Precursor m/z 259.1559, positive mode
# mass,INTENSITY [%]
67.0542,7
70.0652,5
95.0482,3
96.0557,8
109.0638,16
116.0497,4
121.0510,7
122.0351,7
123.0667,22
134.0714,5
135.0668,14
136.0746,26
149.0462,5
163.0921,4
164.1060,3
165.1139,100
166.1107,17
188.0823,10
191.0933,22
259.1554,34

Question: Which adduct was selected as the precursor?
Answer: [M+H]+
Question: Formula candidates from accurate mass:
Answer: C14H18N4O (+2.2 ppm), C11H19FN4O2 (-2.2 ppm), C14H26S2 (+4.0 ppm), C13H23ClN2O (-4.9 ppm), C9H18F4N4 (+7.2 ppm); 10 CHNOPSFCl formulas within 10 ppm
Question: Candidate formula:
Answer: C14H18N4O
Question: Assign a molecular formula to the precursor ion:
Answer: C14H19N4O+
Question: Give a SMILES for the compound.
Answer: O=C(Nc1cncnc1N1CCCC1)C1CC=CC1
Question: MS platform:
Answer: Bruker timsTOF Pro 2
Question: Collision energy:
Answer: 40 eV
Question: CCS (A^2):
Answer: 161.2
